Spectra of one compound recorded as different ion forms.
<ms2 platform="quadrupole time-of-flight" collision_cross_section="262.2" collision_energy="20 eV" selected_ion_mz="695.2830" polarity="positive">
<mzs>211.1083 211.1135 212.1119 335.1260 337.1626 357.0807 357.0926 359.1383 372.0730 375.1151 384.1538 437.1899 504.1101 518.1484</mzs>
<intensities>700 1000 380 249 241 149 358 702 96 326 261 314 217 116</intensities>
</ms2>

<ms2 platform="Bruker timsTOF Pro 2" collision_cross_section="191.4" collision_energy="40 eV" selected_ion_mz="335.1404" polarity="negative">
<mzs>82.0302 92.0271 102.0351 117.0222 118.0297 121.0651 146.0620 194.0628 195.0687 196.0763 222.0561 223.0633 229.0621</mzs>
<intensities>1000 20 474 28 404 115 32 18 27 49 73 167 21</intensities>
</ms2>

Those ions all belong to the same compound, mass 336.1469 from 695.2830 as [2M+Na]+; 336.1477 from 335.1404 as [M-H]-.
{"formula": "C20H20N2O3", "fragments": "from the [M-H]- precursor, 223.0633 C14H9NO2-, 222.0561 C14H8NO2-, 121.0651 C8H9O-, 102.0351 C7H4N-, 82.0302 C4H4NO-", "smiles": "CCOc1ccc(C(NC(=O)c2ocnc2C)c2ccccc2)cc1", "name": "N-[(4-ethoxyphenyl)(phenyl)methyl]-4-methyl-1,3-oxazole-5-carboxamide"}
